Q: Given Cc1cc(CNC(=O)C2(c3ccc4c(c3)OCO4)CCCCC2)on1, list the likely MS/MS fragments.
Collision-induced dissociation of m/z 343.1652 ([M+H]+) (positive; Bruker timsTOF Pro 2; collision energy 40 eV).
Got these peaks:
79.055 5 "C6H7+"
81.070 23 "C6H9+"
96.045 43 "C5H6NO+"
109.065 6 "C7H9O+"
113.072 2 "C5H9N2O+"
131.050 2 "C9H7O+"
135.044 100 "C8H7O2+"
139.051 17 "C6H7N2O2+"
145.065 3 "C10H9O+"
173.097 9 "C12H13O+"
203.108 13 "C13H15O2+"
221.130 2 "C12H17N2O2+"
